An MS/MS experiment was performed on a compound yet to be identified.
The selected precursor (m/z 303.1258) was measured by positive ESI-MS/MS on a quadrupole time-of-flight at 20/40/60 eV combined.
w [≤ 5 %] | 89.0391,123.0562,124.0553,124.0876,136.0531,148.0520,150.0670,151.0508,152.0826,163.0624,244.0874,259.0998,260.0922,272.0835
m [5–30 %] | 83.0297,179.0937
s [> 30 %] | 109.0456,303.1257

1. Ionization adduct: [M+H]+
2. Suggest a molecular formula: C15H15FN4O2
3. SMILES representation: c1c(F)cccc1CN(CCO)c1ncnc2onc(C)c12
